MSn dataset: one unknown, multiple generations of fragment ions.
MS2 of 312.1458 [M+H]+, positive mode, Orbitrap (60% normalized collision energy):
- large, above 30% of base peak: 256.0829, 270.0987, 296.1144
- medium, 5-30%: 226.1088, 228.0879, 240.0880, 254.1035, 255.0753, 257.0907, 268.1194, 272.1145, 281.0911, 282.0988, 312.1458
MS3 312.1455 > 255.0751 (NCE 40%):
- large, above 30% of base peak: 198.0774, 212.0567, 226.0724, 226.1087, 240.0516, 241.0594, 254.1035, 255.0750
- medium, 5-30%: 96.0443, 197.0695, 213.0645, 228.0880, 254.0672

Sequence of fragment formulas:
C16H18N5O2+ -(C4H9)-> C12H9N5O2+
Q: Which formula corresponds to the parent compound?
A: C16H17N5O2
Q: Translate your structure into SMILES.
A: COc1cc(Nc2ncnc3c2ncn3C2CC2)cc(OC)c1
